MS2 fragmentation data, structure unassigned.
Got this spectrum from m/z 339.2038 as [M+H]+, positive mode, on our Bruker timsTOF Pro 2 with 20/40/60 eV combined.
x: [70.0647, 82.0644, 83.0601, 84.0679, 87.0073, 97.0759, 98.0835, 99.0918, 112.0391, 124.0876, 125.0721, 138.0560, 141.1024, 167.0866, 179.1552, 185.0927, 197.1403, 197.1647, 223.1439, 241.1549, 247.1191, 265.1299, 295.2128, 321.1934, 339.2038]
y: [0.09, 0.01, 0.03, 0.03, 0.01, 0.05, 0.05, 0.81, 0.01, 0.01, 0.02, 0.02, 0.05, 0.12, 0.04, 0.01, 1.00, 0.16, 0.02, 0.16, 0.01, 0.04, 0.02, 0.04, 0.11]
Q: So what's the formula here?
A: C16H26N4O4
Q: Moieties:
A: carboxylic acid; amide; tertiary amine; piperazine
Q: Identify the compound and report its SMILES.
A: CCc1nc(CN2CCN(C(=O)C(C(=O)O)C(C)(C)C)CC2)no1
